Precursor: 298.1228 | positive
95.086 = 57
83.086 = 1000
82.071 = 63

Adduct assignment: [M+H]+. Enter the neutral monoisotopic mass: 297.1147. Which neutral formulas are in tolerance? C13H17ClFN5 (-0.4 ppm), C13H19N3O3S (+2.7 ppm), C10H17F2N3O5 (+6.4 ppm), C15H20ClNO3 (+7.9 ppm), C14H20NO4P (+8.5 ppm); 30 CHNOPSFCl formulas within 10 ppm. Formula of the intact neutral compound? C13H19N3O3S. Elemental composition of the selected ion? C13H20N3O3S+. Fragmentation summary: 83.086 C6H11+. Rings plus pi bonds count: 6. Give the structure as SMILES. O=S(=O)(CCCC#N)Cc1noc(C2CCCCC2)n1. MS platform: Bruker timsTOF Pro 2. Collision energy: 60 eV. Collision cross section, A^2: 165.7.
